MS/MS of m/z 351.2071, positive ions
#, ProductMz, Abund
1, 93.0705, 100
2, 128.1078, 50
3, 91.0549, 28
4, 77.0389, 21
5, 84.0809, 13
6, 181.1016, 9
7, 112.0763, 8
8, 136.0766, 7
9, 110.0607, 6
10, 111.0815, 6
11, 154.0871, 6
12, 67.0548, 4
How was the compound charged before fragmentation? [M+H]+. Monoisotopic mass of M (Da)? 350.1994. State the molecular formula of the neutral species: C22H26N2O2. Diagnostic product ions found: 91.0549 = benzyl/tropylium, 84.0809 = tetrahydropyridinium (piperidine type), 77.0389 = phenyl. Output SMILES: O=C(NCCc1cccc(-c2ccccc2)c1)N1C2CCC1CC(O)C2. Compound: N-(2-{[1,1'-biphenyl]-3-yl}ethyl)-3-hydroxy-8-azabicyclo[3.2.1]octane-8-carboxamide. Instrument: Bruker timsTOF Pro 2. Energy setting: 40 eV. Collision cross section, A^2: 183.1.
